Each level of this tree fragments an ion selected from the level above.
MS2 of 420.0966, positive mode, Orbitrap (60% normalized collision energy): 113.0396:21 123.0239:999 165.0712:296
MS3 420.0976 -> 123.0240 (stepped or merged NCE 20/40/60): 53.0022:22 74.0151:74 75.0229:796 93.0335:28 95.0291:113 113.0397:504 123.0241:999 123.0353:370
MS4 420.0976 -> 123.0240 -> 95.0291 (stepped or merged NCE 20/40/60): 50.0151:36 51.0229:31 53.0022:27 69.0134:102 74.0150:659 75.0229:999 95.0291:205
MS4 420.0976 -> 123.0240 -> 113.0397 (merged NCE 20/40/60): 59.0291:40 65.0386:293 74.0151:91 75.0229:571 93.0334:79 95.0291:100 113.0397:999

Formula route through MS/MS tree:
C21H24BrFNO2+ -(C14H20BrNO)-> C7H4FO+ -(CO)-> C6H4F+
adduct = [M+H]+
formula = C21H23BrFNO2
smiles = O=C(CCCN1CCC(O)(c2ccc(Br)cc2)CC1)c1ccc(F)cc1
name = bromperidol
